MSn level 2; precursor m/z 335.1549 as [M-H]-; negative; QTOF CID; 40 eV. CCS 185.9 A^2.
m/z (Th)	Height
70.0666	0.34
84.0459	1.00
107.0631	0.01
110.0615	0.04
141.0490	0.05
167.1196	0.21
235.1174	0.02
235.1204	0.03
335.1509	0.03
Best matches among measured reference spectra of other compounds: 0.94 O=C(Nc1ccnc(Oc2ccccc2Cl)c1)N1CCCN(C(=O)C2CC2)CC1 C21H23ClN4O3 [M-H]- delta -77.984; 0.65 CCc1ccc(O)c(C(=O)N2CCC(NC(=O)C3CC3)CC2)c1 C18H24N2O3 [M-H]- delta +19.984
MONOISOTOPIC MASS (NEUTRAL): 336.1620
Suggest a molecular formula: C16H24N4O2S
Top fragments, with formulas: 167.1196 C9H15N2O-, 84.0459 C4H6NO-, 70.0666 C4H8N-
2D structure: CCCc1csc(NC(=O)N2CCCN(C(=O)C3CC3)CC2)n1
